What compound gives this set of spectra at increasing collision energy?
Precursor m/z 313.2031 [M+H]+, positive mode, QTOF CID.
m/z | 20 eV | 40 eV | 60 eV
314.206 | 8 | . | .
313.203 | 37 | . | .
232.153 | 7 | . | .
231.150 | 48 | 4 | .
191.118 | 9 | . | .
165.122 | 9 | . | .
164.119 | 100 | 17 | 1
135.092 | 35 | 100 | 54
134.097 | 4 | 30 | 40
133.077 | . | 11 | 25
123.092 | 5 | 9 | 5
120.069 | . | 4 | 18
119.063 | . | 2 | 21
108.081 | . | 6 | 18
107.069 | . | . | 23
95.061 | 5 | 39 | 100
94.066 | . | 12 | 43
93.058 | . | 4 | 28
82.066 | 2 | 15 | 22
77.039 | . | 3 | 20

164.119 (C9H14N3+) is most intense at low collision energy but is overtaken by 95.061 (C5H7N2+) at high collision energy.
- Annotate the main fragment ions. 231.150 C14H19N2O+, 164.119 C9H14N3+, 135.092 C8H11N2+, 134.097 C9H12N+, 133.077 C8H9N2+, 120.069 C7H8N2+, 108.081 C7H10N+, 95.061 C5H7N2+
- Give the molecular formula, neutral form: C18H24N4O
- Identify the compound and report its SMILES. Cc1cc(C)cc(NC(=O)CN2CCCC2c2ccnn2C)c1
